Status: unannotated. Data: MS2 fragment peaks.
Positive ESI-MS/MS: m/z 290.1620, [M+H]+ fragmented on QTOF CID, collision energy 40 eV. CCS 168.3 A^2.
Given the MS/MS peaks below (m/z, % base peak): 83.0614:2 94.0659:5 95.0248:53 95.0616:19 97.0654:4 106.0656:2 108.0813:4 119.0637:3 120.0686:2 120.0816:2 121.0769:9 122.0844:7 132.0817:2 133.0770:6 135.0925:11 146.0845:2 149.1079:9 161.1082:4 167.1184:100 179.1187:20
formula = C14H19N5O2
smiles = Cn1nccc1C1OCCCC1CNC(=O)c1cn[nH]c1
name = N-{[(2R,3S)-2-(1-methyl-1H-pyrazol-5-yl)oxan-3-yl]methyl}-1H-pyrazole-4-carboxamide
